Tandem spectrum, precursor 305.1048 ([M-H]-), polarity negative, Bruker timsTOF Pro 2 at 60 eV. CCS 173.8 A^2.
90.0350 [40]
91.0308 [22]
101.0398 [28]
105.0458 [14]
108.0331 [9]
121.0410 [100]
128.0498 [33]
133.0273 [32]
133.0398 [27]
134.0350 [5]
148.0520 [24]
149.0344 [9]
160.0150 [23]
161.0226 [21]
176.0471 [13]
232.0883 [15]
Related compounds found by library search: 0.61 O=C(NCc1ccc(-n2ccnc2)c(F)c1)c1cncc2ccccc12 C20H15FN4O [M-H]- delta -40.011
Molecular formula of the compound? C17H14N4O2
Which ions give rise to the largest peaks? 133.0398 C7H5N2O-; 128.0498 C9H6N-; 121.0410 C6H5N2O-
Identify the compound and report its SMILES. O=C(c1cncc2ccccc12)N1CCc2c(nc[nH]c2=O)C1
